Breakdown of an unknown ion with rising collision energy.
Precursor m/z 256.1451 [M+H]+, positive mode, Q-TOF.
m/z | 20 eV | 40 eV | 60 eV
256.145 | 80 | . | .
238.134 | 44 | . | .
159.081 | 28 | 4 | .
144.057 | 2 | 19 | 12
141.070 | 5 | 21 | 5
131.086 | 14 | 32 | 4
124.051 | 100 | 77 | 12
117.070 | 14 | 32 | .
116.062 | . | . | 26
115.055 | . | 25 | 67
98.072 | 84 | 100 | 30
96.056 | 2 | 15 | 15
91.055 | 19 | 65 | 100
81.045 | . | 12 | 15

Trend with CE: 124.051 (C5H6N3O+) dominant early, 91.055 (C7H7+) dominant late.
Fragments	238.134 C15H16N3+, 159.081 C11H11O+, 144.057 C8H6N3+, 141.070 C11H9+, 131.086 C10H11+, 124.051 C5H6N3O+, 117.070 C9H9+, 116.062 C9H8+
Formula	C15H17N3O
Smiles	Cc1cc(NC(=O)CC2CC2c2ccccc2)[nH]n1
